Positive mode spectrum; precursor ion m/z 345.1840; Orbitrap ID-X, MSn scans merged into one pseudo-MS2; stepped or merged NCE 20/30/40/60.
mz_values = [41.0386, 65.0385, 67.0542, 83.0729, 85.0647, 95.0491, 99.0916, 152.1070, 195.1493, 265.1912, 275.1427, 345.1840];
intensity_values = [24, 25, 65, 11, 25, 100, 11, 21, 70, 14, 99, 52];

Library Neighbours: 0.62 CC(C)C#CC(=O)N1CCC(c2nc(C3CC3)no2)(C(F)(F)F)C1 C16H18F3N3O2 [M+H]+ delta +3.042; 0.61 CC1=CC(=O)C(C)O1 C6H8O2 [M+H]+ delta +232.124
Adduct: [M+H]+
Candidate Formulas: C19H25ClN4 (-0.1 ppm), C16H28N2O4S (-0.7 ppm), C10H29N6O3PS (+2.3 ppm), C17H29FN2S2 (+3.2 ppm), C16H26ClFN4O (-3.5 ppm); 27 CHNOPSFCl formulas within 5 ppm
Formula: C16H28N2O4S
Fragments: 275.1427 C12H23N2O3S+; 195.1493 C11H19N2O+; 95.0491 C6H7O+
Smiles: CC(C)C(=O)N1CCCN(C(=O)C2(S(C)(=O)=O)CCCC2)CC1
